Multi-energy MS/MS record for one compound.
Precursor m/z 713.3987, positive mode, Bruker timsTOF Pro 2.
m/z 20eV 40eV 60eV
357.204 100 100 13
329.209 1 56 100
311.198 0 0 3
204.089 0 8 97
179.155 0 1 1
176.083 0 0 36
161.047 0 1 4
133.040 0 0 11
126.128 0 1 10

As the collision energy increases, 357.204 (C18H25N6O2+) gives way to 329.209 (C17H25N6O+) as the dominant ion.
1. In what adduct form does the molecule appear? [2M+H]+
2. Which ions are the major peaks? 357.204 C18H25N6O2+, 329.209 C17H25N6O+, 204.089 C9H10N5O+, 133.040 C7H5N2O+
3. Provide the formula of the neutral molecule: C18H24N6O2
4. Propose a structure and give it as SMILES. Cn1nnc2cc(C(=O)N3CCNC(=O)C3CC3CCCCC3)cnc21
